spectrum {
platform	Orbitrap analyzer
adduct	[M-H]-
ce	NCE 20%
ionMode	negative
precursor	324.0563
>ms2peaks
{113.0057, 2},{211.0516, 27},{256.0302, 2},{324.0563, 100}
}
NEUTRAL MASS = 325.0633
CANDIDATE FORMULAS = C15H11N5O2S (+0.7 ppm), C6H15Cl2F2N7O2 (+1.1 ppm), C13H13FN3O4P (+2.5 ppm), C13H18Cl2FNO3 (-3.7 ppm), C8H14F3NO9 (+4.6 ppm); 41 CHNOPSFCl formulas within 5 ppm
FORMULA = C15H11N5O2S
SMILES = Cc1nnc2sc(-c3ccc(NC(=O)c4ccco4)cc3)nn12
NAME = N-[4-(3-methyl[1,2,4]triazolo[3,4-b][1,3,4]thiadiazol-6-yl)phenyl]-2-furamide
